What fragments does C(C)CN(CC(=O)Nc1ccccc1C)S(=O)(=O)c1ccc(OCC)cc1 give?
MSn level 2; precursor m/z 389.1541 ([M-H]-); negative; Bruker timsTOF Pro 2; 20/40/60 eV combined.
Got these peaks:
389.154 = 100
347.108 = 3
242.087 = 30
213.048 = 6
185.028 = 57
184.008 = 18
155.989 = 14
121.066 = 14
120.046 = 5
120.013 = 2
108.022 = 8
92.028 = 6
